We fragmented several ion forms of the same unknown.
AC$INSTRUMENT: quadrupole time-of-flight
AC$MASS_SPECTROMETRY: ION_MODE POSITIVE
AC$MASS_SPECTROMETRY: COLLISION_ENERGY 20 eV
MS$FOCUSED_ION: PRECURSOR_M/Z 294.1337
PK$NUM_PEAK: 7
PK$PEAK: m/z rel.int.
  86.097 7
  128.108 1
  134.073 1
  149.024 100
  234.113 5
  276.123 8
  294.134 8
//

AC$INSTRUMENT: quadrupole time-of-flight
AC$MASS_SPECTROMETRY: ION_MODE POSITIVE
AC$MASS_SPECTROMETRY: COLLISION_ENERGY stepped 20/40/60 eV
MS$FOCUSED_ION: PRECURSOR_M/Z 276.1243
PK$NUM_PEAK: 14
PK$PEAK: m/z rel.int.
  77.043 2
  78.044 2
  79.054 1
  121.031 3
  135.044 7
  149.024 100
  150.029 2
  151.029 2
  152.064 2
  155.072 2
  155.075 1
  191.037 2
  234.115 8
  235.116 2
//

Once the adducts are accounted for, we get 293.1264 from 294.1337 as [M+H]+; 293.1276 from 276.1243 as [M+H-H2O]+.
Molecular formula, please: C15H19NO5. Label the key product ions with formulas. from the [M+H-H2O]+ precursor, 234.115 C13H16NO3+; 149.024 C8H5O3+; 135.044 C8H7O2+; 121.031 C7H5O2+. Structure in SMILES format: CC(C)CN(CCC(=O)O)C(=O)c1cccc2c1OCO2.
